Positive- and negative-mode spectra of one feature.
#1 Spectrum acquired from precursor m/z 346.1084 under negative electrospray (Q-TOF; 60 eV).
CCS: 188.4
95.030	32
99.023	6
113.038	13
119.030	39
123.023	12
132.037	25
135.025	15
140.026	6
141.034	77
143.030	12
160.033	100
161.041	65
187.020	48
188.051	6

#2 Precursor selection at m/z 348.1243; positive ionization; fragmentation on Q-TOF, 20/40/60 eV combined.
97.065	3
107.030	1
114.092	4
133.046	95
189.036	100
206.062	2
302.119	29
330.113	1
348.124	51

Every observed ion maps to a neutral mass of 347.1157 from 346.1084 as [M-H]-; 347.1170 from 348.1243 as [M+H]+.
Formula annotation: C18H18FNO5
Which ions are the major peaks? from the [M-H]- precursor, 187.020 C11H4FO2-; 161.041 C10H6FO-; 160.033 C10H5FO-; 141.034 C10H5O-; 95.030 C6H4F-
Can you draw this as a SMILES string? O=C(NC(C(=O)O)C1CCCOC1)c1ccc(-c2ccc(F)cc2)o1
Common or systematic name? 2-{[5-(4-fluorophenyl)furan-2-yl]formamido}-2-(oxan-3-yl)acetic acid
